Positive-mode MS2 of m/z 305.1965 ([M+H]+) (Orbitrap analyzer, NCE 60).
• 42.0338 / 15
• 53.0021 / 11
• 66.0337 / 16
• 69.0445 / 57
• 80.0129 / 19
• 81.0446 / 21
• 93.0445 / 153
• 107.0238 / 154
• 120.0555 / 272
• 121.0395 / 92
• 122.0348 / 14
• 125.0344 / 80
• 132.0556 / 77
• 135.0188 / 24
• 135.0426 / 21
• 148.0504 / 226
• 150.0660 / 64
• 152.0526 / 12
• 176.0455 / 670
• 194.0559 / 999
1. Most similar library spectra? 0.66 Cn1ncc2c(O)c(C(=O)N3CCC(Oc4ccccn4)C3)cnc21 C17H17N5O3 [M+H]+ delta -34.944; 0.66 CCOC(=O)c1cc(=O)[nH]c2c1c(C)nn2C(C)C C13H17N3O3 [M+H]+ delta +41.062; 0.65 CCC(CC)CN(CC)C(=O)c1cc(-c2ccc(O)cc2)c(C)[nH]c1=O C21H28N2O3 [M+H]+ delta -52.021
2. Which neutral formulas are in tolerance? C11H25ClN8 (+0.5 ppm), C16H32OS2 (-0.8 ppm), C16H24N4O2 (-2.3 ppm); 7 CHNOPSFCl formulas within 5 ppm
3. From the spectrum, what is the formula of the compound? C16H24N4O2
4. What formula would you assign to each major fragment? 176.0455 C8H6N3O2+; 150.0660 C7H8N3O+; 148.0504 C7H6N3O+; 132.0556 C7H6N3+; 120.0555 C6H6N3+
5. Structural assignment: Cc1nn2cc[nH]c(=O)c2c1C(=O)N(CC(C)C)CC(C)C
